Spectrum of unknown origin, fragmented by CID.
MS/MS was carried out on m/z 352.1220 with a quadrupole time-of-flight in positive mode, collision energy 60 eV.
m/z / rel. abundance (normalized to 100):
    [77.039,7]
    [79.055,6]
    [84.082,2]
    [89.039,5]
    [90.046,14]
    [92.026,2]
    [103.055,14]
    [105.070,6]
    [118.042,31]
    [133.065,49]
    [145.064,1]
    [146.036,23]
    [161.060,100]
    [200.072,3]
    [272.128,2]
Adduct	[M+H]+
Formula	C17H21NO5S
Smiles	CCN(C(=O)Cc1coc2cc(OC)ccc12)C1CCS(=O)(=O)C1
Name	N-(1,1-dioxo-1lambda6-thiolan-3-yl)-N-ethyl-2-(6-methoxy-1-benzofuran-3-yl)acetamide
